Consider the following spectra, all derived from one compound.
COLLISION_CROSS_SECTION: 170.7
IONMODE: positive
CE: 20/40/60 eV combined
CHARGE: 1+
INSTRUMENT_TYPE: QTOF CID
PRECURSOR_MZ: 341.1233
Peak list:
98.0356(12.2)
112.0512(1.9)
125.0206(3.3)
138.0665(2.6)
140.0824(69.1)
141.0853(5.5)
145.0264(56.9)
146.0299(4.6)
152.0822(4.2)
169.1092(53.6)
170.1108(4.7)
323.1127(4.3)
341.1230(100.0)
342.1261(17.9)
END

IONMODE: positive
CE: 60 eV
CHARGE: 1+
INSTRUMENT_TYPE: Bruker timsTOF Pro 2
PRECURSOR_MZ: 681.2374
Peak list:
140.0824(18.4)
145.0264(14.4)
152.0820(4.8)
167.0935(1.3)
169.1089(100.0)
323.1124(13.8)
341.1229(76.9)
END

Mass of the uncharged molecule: 340.1160 from 341.1233 as [M+H]+; 340.1151 from 681.2374 as [2M+H]+.
Chemical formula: C15H15F3N4O2
Major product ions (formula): from the [M+H]+ precursor, 323.1127 C15H14F3N4O+; 152.0822 C7H10N3O+; 145.0264 C7H4F3+; 140.0824 C6H10N3O+
Structure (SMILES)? c1(=O)nc(C2CCCN(C(=O)Cc3cc(F)c(F)cc3F)C2)[nH][nH]1
